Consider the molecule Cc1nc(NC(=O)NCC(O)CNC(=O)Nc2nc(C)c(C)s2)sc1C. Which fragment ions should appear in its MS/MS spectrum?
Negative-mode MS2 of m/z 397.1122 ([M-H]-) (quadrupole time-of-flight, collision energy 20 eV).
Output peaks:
dominant: 115.0504,141.0306,225.0817,243.0924
intermediate: 127.0336,269.0716
minor: 84.0086
Collision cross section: 215.9
